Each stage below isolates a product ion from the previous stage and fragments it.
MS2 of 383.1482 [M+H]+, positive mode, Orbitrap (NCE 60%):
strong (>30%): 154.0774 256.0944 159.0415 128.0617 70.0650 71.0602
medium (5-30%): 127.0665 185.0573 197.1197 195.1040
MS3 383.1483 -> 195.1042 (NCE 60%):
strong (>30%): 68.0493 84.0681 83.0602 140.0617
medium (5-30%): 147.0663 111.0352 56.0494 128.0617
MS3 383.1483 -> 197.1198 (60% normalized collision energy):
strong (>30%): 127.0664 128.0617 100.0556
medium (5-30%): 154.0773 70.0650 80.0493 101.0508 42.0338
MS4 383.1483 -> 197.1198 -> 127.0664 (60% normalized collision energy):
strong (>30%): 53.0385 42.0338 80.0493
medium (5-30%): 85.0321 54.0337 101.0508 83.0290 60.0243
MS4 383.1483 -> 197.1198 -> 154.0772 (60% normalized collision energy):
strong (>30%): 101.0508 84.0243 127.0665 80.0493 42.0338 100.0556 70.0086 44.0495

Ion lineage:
C18H19F4N4O+ -(C9H7F3O)-> C9H12FN4+
C18H19F4N4O+ -(C9H5F3O)-> C9H14FN4+ -(C2H5N)-> C7H9FN3+
FORMULA	C18H18F4N4O
SMILES	Cc1ncnc(N2CCN(C(=O)Cc3cccc(C(F)(F)F)c3)CC2)c1F
